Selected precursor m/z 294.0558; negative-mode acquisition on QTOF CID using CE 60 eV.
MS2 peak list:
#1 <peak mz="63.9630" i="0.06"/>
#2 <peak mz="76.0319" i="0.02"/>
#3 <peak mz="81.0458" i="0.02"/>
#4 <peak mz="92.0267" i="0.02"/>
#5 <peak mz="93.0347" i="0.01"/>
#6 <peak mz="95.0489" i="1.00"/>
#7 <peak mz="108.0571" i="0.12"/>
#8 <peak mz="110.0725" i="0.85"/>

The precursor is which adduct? [M-H]-. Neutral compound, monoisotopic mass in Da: 295.0627. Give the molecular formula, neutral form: C12H13N3O4S. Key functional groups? carboxylic acid; sulfonamide; benzene ring; pyrazole. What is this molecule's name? 3-[(1,3-dimethyl-1H-pyrazol-5-yl)sulfamoyl]benzoic acid. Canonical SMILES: Cc1cc(NS(=O)(=O)c2cccc(C(=O)O)c2)n(C)n1.
